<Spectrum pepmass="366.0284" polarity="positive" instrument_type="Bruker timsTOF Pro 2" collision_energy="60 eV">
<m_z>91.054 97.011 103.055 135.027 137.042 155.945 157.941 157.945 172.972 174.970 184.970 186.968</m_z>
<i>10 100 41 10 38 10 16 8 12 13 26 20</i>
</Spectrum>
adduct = [M+H]+
neutral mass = 365.0197
precursor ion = C15H17BrN3OS+
fragments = 184.970 C6H6BrN2+, 172.972 C5H6BrN2+, 155.945 C5H3BrN+, 137.042 C8H9S+, 135.027 C8H7S+, 97.011 C5H5S+
formula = C15H16BrN3OS
rdbe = 9
groups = amide, tertiary amine, pyridine, pyrrolidine, thiophene, aryl bromide
smiles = O=C(CN1CCCC1c1cccs1)Nc1ccc(Br)cn1
